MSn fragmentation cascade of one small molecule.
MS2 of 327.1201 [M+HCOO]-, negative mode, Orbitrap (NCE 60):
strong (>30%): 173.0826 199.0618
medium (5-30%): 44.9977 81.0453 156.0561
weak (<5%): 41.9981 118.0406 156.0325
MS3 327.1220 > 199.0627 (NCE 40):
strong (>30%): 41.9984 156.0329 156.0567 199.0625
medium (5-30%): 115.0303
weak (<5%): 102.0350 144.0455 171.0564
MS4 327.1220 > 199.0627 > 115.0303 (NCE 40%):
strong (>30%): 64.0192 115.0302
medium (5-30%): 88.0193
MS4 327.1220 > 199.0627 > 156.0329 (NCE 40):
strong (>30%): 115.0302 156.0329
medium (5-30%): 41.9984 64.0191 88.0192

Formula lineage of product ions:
C15H15N6O3- -(C5H8N2O2)-> C10H7N4O- -(CH3N2)-> C9H4N2O-
Question: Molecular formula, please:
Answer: C14H14N6O
Question: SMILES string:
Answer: Cc1nc(-c2cccc(NC(=O)c3cnn(C)c3)c2)n[nH]1
